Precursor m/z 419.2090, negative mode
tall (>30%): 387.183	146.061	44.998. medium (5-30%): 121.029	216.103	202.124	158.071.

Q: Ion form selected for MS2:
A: [M-H]-
Q: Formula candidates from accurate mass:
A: C24H28N4O3 (+0.3 ppm), C14H35ClFN6O3P (-4.3 ppm), C15H35Cl2FN6O2 (-4.7 ppm); 52 CHNOPSFCl formulas within 5 ppm
Q: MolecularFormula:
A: C24H28N4O3
Q: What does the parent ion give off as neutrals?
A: CH4O (methanol) to 387.183
Q: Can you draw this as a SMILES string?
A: COCCn1c(NC(=O)C2(C)CCCN(C(=O)c3ccccc3)C2)nc2ccccc21
Q: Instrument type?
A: Orbitrap ID-X
Q: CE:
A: 45% (normalized)
